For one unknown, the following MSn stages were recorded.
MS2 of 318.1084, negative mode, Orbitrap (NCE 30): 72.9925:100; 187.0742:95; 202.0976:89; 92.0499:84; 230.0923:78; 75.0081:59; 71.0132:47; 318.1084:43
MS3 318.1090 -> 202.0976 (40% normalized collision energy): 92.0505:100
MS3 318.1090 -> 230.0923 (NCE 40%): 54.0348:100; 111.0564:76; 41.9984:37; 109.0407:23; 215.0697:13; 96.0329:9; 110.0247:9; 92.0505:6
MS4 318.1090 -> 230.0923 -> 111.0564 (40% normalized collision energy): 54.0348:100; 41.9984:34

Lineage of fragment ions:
C15H16N3O5- -(C4H4O4)-> C11H12N3O-
C15H16N3O5- -(C3H4O3)-> C12H12N3O2- -(C7H5NO)-> C5H7N2O-
adduct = [M-H]-
formula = C15H17N3O5
smiles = Cc1c(NC(=O)COCC(=O)O)c(=O)n(-c2ccccc2)n1C
